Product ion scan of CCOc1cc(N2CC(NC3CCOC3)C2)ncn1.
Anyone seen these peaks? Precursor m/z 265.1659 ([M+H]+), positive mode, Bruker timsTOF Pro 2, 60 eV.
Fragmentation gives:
ProductMz: 68.014 72.082 79.030 80.050 82.030 94.029 95.025 95.061 96.045 97.040 107.061 123.056 124.051 132.057 136.052 150.067
abundance: 27 5 85 3 5 12 5 6 3 9 5 6 100 7 3 4
